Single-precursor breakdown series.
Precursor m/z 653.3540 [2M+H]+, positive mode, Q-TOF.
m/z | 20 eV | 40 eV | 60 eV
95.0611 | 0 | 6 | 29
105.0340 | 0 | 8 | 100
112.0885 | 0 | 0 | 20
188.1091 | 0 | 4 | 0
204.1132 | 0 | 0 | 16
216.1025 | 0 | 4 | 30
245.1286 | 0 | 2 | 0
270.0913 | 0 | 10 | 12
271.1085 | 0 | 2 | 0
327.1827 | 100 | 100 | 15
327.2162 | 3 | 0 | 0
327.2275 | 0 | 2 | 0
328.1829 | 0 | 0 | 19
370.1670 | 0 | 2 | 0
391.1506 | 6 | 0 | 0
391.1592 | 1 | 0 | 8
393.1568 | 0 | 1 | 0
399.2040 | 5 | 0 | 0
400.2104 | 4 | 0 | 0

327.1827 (C18H23N4O2+) dominates at low energy and 105.0340 (C7H5O+) at high energy.
Question: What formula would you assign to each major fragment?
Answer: 327.1827 C18H23N4O2+, 216.1025 C13H14NO2+, 204.1132 C11H14N3O+, 112.0885 C5H10N3+, 105.0340 C7H5O+, 95.0611 C5H7N2+
Question: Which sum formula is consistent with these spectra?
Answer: C18H22N4O2
Question: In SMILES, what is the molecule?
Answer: Cn1nccc1CNC(=O)C1CCN(C(=O)c2ccccc2)CC1
